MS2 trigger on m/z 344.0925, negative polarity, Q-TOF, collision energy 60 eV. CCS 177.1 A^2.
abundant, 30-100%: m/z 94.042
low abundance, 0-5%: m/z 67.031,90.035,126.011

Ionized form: [M-H]-
Exact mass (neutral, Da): 345.0993
Formula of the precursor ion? C16H15ClN5O2-
Which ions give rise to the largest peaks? 94.042 C4H4N3-
Any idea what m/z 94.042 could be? C4H4N3-
Loss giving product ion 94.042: C12H11ClN2O2
Candidate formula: C16H16ClN5O2
Degrees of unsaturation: 11
Which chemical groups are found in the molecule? lactam; urea; benzene ring; pyrimidine; aryl chloride
Deduced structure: O=C(Nc1ccncn1)NC1CCCN(c2ccccc2Cl)C1=O
